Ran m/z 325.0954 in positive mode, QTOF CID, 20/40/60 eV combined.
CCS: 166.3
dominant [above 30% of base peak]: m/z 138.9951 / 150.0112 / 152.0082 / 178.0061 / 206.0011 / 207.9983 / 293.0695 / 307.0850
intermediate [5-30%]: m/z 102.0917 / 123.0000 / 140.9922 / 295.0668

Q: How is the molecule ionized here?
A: [M+H]+
Q: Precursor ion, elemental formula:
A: C15H18ClN2O4+
Q: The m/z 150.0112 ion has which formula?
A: C8H5ClN+
Q: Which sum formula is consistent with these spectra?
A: C15H17ClN2O4
Q: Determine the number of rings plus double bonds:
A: 8
Q: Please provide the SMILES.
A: COCC(O)CN(C)C(=O)c1ncoc1-c1ccccc1Cl
